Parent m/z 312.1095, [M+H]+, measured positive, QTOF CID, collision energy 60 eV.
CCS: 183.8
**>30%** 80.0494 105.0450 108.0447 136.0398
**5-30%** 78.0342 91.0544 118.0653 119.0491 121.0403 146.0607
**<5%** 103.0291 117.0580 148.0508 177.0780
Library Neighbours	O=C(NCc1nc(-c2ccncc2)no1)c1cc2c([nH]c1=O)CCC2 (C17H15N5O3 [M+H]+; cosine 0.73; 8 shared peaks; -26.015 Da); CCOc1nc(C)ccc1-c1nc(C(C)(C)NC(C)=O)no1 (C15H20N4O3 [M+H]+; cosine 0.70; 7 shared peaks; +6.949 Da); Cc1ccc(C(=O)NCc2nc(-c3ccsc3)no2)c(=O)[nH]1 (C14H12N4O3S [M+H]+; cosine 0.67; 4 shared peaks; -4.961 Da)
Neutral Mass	311.1018
Formula	C15H13N5O3
Fragments	136.0398 C7H6NO2+; 108.0447 C6H6NO+; 105.0450 C6H5N2+; 80.0494 C5H6N+; 78.0342 C5H4N+
Smiles	Cc1ccc(C(=O)NCc2nc(-c3cccnc3)no2)c(=O)[nH]1
